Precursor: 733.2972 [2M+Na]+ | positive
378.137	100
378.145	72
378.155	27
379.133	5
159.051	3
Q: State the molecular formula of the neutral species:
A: C19H21N3O4
Q: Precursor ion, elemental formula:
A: C38H42N6NaO8+
Q: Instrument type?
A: Bruker timsTOF Pro 2
Q: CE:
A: 60 eV
Q: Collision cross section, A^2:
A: 263.2
